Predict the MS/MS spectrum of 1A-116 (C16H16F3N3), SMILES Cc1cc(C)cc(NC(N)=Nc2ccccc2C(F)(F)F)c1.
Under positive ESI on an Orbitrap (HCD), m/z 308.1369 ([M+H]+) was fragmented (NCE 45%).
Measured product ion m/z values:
248.118	999	C16H14N3+
122.096	985	C8H12N+
268.125	498	C16H15FN3+
147.092	426	C9H11N2+
271.105	168	C16H13F2N2+
233.095	165
107.073	160	C7H9N+
167.042	152	C8H5F2N2+
120.081	148	C8H10N+
105.070	119	C8H9+
187.048	103	C8H6F3N2+
251.098	89	C16H12FN2+
